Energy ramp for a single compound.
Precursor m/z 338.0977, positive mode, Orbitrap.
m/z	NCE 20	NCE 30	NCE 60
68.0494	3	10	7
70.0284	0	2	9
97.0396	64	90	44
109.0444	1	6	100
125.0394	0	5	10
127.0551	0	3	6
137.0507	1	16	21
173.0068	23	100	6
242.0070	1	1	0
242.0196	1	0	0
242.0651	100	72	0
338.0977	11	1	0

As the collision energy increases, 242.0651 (C11H13FNO2S+) gives way to 109.0444 (C7H6F+) as the dominant ion.
Adduct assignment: [M+H]+
Molecular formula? C15H16FN3O3S
Write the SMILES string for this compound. n1cnccc1OC1CCN(S(=O)(=O)c2ccc(F)cc2C)C1
